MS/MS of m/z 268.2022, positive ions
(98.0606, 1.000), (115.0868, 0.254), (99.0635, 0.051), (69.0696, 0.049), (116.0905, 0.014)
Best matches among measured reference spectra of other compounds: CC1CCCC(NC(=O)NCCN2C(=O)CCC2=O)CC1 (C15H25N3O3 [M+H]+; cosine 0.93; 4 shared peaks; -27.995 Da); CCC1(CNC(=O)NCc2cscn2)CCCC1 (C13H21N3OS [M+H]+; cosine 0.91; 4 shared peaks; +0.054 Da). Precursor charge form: [M+H]+. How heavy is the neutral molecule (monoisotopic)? 267.1947. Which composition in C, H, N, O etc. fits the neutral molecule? C14H25N3O2. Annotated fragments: 115.0868 C5H11N2O+, 98.0606 C5H8NO+, 69.0696 C5H9+. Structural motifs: lactam, urea. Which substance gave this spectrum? 1-(cycloheptylmethyl)-3-[(5-oxopyrrolidin-3-yl)methyl]urea. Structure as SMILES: O=C1CC(CNC(=O)NCC2CCCCCC2)CN1. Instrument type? Bruker timsTOF Pro 2. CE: 40 eV. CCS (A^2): 169.5.
